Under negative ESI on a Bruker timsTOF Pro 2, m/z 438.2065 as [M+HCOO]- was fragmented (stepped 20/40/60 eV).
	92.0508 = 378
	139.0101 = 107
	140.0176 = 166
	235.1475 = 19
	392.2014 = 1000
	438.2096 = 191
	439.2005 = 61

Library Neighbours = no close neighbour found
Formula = C20H31N3O3S
Smiles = CC(C)CNC(=O)CN1CCOC2(CCS(=O)(=Nc3ccccc3)CC2)C1
Name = N-(2-methylpropyl)-2-[9-oxo-9-(phenylimino)-1-oxa-9lambda6-thia-4-azaspiro[5.5]undecan-4-yl]acetamide
